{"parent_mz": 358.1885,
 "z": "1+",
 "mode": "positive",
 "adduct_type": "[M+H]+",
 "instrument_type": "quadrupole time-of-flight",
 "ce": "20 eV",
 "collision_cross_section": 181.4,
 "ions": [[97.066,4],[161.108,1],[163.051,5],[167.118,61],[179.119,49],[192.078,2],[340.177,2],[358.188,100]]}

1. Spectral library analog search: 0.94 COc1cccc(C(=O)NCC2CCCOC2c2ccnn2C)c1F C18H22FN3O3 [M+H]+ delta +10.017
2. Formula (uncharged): C18H23N5O3
3. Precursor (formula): C18H24N5O3+
4. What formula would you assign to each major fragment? 179.119 C10H15N2O+, 167.118 C9H15N2O+, 163.051 C8H7N2O2+, 97.066 C6H9O+
5. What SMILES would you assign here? CNC(=O)c1ccc(C(=O)NCC2CCCOC2c2ccnn2C)cn1
6. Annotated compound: N2-methyl-N5-{[(2R,3S)-2-(1-methyl-1H-pyrazol-5-yl)oxan-3-yl]methyl}pyridine-2,5-dicarboxamide
